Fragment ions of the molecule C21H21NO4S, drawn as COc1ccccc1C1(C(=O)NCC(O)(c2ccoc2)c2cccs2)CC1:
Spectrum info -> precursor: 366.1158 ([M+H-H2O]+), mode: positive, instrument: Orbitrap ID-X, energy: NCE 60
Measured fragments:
91.0538 999 C7H7+
147.0800 235 C10H11O+
119.0851 124 C9H11+
107.0487 75 C7H7O+
132.0565 71 C9H8O+
117.0694 54 C9H9+
115.0538 38 C9H7+
129.0695 25 C10H9+
